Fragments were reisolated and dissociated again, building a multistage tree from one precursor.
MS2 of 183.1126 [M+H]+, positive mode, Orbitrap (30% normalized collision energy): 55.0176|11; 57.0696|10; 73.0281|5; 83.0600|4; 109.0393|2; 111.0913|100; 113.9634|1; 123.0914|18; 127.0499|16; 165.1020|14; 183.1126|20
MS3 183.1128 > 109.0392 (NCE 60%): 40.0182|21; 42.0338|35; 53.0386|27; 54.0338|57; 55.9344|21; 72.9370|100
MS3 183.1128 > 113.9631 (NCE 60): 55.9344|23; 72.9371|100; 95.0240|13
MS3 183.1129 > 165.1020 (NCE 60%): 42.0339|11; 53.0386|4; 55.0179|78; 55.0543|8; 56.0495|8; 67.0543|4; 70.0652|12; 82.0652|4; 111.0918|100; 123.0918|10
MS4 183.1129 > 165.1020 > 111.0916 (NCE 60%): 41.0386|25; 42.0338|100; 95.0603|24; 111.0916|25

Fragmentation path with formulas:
C9H15N2O2+ -(H2O)-> C9H13N2O+ -(C3H2O)-> C6H11N2+
Q: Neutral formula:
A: C9H14N2O2
Q: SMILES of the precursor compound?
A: Cc1nn(CCC(=O)O)c(C)c1C
